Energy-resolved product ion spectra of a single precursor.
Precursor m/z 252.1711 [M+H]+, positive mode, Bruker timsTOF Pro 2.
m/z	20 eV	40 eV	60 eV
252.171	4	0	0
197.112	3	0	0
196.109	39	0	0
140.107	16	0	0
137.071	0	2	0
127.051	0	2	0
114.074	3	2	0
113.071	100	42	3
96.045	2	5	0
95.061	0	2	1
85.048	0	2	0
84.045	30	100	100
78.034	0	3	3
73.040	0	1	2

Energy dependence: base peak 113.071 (C5H9N2O+) at low CE -> 84.045 (C4H6NO+) at high CE.
FRAGMENTS: 196.109 C9H14N3O2+, 140.107 C8H14NO+, 113.071 C5H9N2O+, 84.045 C4H6NO+
FORMULA: C13H21N3O2
SMILES: C=C1CN(C(=O)NC2CC(=O)N(C(C)(C)C)C2)C1
NAME: N-(1-tert-butyl-5-oxopyrrolidin-3-yl)-3-methylideneazetidine-1-carboxamide
